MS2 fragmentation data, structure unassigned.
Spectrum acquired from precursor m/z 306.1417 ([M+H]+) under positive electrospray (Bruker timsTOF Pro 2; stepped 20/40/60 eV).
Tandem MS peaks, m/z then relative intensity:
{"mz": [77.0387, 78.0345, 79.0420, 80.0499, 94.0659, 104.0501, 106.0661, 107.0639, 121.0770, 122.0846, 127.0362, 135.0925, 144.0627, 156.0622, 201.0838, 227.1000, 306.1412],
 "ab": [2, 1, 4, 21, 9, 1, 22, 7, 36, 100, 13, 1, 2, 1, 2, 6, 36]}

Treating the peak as [M+H]+ leaves a neutral of 306.1417 - 1.0073 = 305.1344 Da.
Mass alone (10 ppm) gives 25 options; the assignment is C16H17F2N3O, error +1.5 ppm, RDBE 9.
Assign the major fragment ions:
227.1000 C11H13F2N2O+, loss of C5H5N
127.0362 C7H5F2+, loss of C9H13N3O
80.0499 C5H6N+, loss of C11H12F2N2O
79.0420 C5H5N+, loss of C11H13F2N2O
Fragment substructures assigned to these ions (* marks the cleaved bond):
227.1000 *C(C)NCC(=O)NCc1cc(F)cc(F)c1
127.0362 *Cc1cc(F)cc(F)c1
80.0499 *c1ccncc1
79.0420 *c1ccncc1
Structure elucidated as CC(NCC(=O)NCc1cc(F)cc(F)c1)c1ccncc1; its formula is C16H17F2N3O.
